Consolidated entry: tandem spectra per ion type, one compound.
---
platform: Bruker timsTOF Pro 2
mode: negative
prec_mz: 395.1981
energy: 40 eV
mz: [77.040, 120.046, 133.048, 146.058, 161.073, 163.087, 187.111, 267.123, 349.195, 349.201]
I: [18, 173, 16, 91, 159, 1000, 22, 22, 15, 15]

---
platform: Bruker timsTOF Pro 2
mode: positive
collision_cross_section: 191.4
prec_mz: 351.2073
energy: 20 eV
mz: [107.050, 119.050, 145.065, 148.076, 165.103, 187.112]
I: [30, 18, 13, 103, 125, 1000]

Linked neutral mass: 350.1999 from 395.1981 as [M+HCOO]-, 350.2000 from 351.2073 as [M+H]+
Anyone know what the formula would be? C22H26N2O2. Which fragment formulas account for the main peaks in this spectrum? from the [M+HCOO]- precursor, 163.087 C9H11N2O-, 161.073 C9H9N2O-, 120.046 C7H6NO-. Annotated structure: O=C(NCCNC1CC2(CCCC2)Oc2ccccc21)c1ccccc1.
